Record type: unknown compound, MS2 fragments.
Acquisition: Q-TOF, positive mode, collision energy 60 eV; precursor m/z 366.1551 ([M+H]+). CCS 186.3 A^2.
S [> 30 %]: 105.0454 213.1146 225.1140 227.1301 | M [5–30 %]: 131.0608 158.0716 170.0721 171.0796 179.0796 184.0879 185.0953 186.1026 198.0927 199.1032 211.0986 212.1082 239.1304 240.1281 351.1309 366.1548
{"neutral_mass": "365.1463", "formula": "C17H18F3N5O", "smiles": "FC(F)(F)CN1CCN(c2cc(CC)nc(-c3ccncc3)n2)CC1=O"}
